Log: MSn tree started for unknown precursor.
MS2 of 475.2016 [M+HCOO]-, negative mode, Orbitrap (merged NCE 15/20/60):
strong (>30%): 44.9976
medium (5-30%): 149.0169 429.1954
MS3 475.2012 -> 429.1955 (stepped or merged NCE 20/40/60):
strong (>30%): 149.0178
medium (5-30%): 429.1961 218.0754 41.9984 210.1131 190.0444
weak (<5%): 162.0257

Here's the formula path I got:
C23H31N4O5S- -(CH2O2)-> C22H29N4O3S-
- Deduce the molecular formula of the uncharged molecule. C22H30N4O3S
- Connectivity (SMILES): CCOC(=O)C1CCC(CNC(=O)N2CCCn3nc(-c4cccs4)cc3C2)CC1
